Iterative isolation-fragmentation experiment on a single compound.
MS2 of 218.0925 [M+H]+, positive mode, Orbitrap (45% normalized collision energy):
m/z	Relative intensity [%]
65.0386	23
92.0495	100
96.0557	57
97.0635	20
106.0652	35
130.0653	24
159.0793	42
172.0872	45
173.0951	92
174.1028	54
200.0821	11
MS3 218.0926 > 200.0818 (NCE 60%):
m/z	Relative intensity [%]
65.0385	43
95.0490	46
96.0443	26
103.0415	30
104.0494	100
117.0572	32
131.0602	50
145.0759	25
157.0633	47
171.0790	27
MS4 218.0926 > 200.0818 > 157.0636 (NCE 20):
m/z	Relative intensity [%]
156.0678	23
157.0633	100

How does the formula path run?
C11H12N3O2+ -(H2O)-> C11H10N3O+ -(C2H3O)-> C9H7N3+
Question: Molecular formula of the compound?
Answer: C11H11N3O2
Question: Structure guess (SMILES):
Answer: Cn1ccc(Nc2ccc(C(=O)O)cc2)n1
